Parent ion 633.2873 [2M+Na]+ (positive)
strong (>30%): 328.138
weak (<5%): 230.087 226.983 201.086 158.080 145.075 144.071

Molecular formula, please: C14H19N5O3
What's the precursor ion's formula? C28H38N10NaO6+
Label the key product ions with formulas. 328.138 C14H19N5NaO3+; 145.075 C7H10N2Na+
Compute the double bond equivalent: 8
SMILES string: Cc1[nH]nc(C(=O)NC2COCC2Oc2cnn(C)c2)c1C
MS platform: Bruker timsTOF Pro 2
CE: 60 eV
Collision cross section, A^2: 239.6
